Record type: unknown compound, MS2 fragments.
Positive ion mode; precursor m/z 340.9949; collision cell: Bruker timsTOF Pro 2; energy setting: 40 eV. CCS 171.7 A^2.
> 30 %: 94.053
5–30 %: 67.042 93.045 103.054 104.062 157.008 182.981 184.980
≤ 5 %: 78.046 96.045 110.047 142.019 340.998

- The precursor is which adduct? [M+H]+
- Neutral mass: 339.9881
- PRECURSOR_FORMULA: C13H14BrN2O2S+
- Note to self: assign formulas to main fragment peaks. 182.981 C8H8Br+, 157.008 C5H5N2O2S+, 104.062 C8H8+, 103.054 C8H7+, 94.053 C5H6N2+, 93.045 C5H5N2+
- Peak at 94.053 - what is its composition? C5H6N2+
- Precursor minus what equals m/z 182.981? C5H6N2O2S
- Composition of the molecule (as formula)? C13H13BrN2O2S
- Unsaturation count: 8
- Substructures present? sulfonamide; benzene ring; pyridine; aryl bromide
- Molecular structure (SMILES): Cc1cc(S(=O)(=O)Nc2ccncc2)c(C)cc1Br
